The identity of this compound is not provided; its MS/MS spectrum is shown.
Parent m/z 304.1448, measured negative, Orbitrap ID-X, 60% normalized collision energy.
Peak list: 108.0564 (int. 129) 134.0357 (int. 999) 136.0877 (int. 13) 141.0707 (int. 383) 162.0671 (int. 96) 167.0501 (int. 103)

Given [M-H]-, one obtains M = 304.1448 + 1.0073 = 305.1521 Da.
5 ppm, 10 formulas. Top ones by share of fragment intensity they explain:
C9H17F2N9O -1.1 ppm, 100%
C19H19N3O -2.4 ppm, 100%
C12H16FN9 +2.6 ppm, 30%
Result: C19H19N3O (-2.4 ppm, RDBE 12). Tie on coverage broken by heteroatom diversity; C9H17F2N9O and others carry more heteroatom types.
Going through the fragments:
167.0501 C12H7O-, loss of C7H11N3
162.0671 C8H8N3O-, loss of C11H10
141.0707 C11H9-, loss of C8H9N3O
134.0357 C6H4N3O-, loss of C13H14
108.0564 C5H6N3-, loss of C14H12O
Cleavage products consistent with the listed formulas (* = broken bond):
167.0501 *C(=O)Cc1ccc2ccccc2c1
162.0671 *C(=O)Nc1cc(C2CCC2)[nH]n1
141.0707 *Cc1ccc2ccccc2c1
Thus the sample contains CDK5 inhibitor 20-223 (C19H19N3O), drawn as O=C(Cc1ccc2ccccc2c1)Nc1cc(C2CCC2)[nH]n1.
